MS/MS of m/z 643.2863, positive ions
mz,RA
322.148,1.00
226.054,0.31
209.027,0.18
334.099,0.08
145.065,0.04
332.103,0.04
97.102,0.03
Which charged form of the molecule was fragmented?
[2M+H]+
Molecular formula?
C17H23NO3S
Propose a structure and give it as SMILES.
CCC1(CNC(=O)C2Cc3cc(C)ccc3S2(=O)=O)CCC1
Instrument:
Bruker timsTOF Pro 2
CE:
20/40/60 eV combined
Collision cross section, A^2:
249.9
